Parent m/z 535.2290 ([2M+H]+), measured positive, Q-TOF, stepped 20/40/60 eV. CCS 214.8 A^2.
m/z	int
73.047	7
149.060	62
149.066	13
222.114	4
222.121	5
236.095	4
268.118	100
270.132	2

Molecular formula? C13H17NO5
Note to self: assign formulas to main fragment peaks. 268.118 C13H18NO5+, 222.114 C12H16NO3+, 149.060 C9H9O2+
Groups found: carboxylic acid, amide, alcohol, methoxy, benzene ring
Candidate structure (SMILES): COCc1ccc(C(=O)NCC(C)(O)C(=O)O)cc1
